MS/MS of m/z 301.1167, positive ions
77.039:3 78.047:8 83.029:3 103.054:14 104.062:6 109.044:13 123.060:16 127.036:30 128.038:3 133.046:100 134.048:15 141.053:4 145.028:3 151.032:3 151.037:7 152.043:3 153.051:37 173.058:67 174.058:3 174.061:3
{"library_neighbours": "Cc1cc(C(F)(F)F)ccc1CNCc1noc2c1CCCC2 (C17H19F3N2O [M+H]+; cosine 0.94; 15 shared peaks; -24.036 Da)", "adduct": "[M+H]+", "formula": "C14H15F3N2O2", "fragments": "173.058 C9H8F3+, 153.051 C9H7F2+, 127.036 C7H5F2+, 123.060 C8H8F+, 104.062 C8H8+, 103.054 C8H7+, 77.039 C6H5+", "smiles": "Cc1cc(C(F)(F)F)ccc1CNC(=O)C1CNC(=O)C1", "name": "N-{[2-methyl-4-(trifluoromethyl)phenyl]methyl}-5-oxopyrrolidine-3-carboxamide", "instrument": "Bruker timsTOF Pro 2", "collision_energy": "60 eV", "ccs": "175.4"}
